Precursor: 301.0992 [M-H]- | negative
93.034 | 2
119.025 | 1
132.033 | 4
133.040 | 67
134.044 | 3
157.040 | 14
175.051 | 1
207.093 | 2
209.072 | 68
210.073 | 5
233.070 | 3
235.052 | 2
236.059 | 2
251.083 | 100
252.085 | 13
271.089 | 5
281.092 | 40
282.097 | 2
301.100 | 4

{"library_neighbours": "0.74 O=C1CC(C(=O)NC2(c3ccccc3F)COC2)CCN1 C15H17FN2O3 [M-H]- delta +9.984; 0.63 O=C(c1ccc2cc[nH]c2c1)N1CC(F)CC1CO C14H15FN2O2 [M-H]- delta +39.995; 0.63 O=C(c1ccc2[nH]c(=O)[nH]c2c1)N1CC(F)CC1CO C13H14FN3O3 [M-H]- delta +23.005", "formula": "C16H15FN2O3", "groups": "amide, benzene ring, pyridine, aryl fluoride", "smiles": "C1OCC1(NC(=O)c1ccn(C)c(=O)c1)c1ccccc1F", "instrument": "Bruker timsTOF Pro 2", "collision_energy": "20 eV", "ccs": "193.4"}
